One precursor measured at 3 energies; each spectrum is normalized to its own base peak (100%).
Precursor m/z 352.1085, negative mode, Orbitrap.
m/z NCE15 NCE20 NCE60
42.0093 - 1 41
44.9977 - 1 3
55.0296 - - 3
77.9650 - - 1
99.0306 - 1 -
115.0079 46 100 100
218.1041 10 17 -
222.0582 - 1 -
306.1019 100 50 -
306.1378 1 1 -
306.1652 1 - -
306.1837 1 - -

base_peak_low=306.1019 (C13H16N5O2S-); base_peak_high=115.0079 (C2H3N4S-)
1. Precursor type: [M+HCOO]-
2. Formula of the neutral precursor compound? C13H17N5O2S
3. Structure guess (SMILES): CCOc1ccc(NC(=O)C(C)Sc2nnnn2C)cc1
